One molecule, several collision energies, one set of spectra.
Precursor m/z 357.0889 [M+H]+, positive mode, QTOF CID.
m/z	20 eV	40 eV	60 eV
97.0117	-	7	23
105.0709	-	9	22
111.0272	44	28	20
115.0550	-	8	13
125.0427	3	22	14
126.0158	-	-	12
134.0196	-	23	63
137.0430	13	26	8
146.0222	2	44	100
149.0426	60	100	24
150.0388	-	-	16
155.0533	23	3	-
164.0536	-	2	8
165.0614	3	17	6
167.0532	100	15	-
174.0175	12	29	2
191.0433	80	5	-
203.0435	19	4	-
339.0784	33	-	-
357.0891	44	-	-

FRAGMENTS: 339.0784 C16H14F3N2OS+; 203.0435 C8H6F3N2O+; 191.0433 C7H6F3N2O+; 146.0222 C6H3F3N+
FORMULA: C16H15F3N2O2S
SMILES: CC1(CNC(=O)c2ncccc2C(F)(F)F)OCCc2sccc21
